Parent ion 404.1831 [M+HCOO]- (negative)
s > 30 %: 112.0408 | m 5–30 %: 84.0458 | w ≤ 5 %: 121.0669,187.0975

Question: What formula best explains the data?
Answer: C19H25N3O4
Question: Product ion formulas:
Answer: 112.0408 C5H6NO2-; 84.0458 C4H6NO-
Question: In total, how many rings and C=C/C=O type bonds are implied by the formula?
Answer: 9
Question: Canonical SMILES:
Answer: CNC(=O)C1CC(=O)N(C2CN(C(=O)COc3ccc(C)cc3C)C2)C1
Question: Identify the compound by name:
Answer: 1-{1-[2-(2,4-dimethylphenoxy)acetyl]azetidin-3-yl}-N-methyl-5-oxopyrrolidine-3-carboxamide
Question: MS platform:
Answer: Bruker timsTOF Pro 2
Question: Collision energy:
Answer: 40 eV
Question: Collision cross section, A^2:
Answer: 200.9
